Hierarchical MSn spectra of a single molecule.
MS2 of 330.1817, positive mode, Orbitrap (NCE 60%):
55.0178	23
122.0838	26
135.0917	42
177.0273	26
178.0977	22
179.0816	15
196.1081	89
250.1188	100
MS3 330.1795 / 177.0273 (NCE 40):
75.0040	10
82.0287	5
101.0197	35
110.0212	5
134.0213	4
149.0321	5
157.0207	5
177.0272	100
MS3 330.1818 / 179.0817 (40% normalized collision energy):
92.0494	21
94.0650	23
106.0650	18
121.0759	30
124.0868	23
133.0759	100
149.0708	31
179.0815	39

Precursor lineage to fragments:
C18H24N3O3+, minus C9H13NO gives C9H11N2O2+
Q: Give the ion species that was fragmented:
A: [M+H]+
Q: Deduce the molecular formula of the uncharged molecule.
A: C18H23N3O3
Q: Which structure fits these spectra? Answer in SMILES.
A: Cn1cncc1C1CN(C(=O)C2CC3C=CC2CC3)CC1C(=O)O
